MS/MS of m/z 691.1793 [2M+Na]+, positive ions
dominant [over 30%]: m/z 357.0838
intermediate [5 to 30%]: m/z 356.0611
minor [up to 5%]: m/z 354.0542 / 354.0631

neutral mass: 334.0941
formula: C14H14F4N2O3
instrument: Bruker timsTOF Pro 2
collision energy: 20 eV
ccs: 236.5
